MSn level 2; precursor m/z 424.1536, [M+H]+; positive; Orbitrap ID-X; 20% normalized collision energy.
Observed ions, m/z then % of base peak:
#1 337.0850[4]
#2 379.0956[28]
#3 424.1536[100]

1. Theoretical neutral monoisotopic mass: 423.1462
2. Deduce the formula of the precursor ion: C22H23ClN5O2+
3. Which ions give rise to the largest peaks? 379.0956 C20H16ClN4O2+, 337.0850 C18H14ClN4O+
4. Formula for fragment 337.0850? C18H14ClN4O+
5. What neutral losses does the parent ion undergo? C2H7N (dimethylamine or ethylamine) to 379.0956
6. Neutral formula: C22H22ClN5O2
7. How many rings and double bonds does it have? 14
8. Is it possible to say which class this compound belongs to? Benzodiazepines / 1,4-benzodiazepines
9. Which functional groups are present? amide, methoxy, benzene ring, aryl chloride
10. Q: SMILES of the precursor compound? CCNC(=O)CC1N=C(c2ccc(Cl)cc2)c2cc(OC)ccc2-n2c(C)nnc21
